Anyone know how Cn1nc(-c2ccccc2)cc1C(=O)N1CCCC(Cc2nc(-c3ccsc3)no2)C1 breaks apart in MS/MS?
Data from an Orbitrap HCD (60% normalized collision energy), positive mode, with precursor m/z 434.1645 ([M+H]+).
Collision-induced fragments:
116.0493:28 150.9960:4 157.0760:7 185.0709:100
